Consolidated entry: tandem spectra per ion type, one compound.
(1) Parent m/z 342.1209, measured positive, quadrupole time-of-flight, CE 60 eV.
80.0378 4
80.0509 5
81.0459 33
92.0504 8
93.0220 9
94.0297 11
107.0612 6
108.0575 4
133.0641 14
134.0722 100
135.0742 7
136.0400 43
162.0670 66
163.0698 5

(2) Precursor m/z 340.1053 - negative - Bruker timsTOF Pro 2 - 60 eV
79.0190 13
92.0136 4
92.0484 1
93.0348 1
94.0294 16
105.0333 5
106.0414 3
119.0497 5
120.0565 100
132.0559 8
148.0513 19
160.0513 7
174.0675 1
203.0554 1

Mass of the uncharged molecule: 341.1136 from 342.1209 as [M+H]+; 341.1126 from 340.1053 as [M-H]-.
- What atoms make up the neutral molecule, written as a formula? C16H15N5O4
- Fragment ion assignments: from the [M-H]- precursor, 160.0513 C8H6N3O-; 148.0513 C7H6N3O-; 132.0559 C7H6N3-; 120.0565 C6H6N3-; 94.0294 C5H4NO-
- Resolved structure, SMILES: COC(=O)c1ccc(C(=O)NCCc2nnc(-c3ccco3)[nH]2)nc1
